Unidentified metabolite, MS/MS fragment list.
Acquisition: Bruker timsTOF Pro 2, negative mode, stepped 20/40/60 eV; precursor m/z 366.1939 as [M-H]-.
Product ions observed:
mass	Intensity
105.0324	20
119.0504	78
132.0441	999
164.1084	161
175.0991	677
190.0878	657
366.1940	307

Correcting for [M-H]-, the parent compound comes out at 366.1939 + 1.0073 = 367.2012 Da.
Accurate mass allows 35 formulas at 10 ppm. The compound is C20H25N5O2 (+1.0 ppm, 11 rings plus double bonds).
Given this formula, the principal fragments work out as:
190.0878 C11H12NO2-, loss of C9H12N4
175.0991 C9H11N4-, loss of C11H13NO2
164.1084 C10H14NO-, loss of C10H10N4O
119.0504 C8H7O-, loss of C12H17N5O
Each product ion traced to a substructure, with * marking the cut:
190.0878 *C(=O)NC(C)CCc1ccc(O)cc1
175.0991 *Nc1cnc2c(cnn2C(C)C)c1
164.1084 *NC(C)CCc1ccc(O)cc1
119.0504 *CCc1ccc(O)cc1
Verdict: 1-[4-(4-hydroxyphenyl)butan-2-yl]-3-[1-(propan-2-yl)-1H-pyrazolo[3,4-b]pyridin-5-yl]urea, formula C20H25N5O2, SMILES CC(CCc1ccc(O)cc1)NC(=O)Nc1cnc2c(cnn2C(C)C)c1.
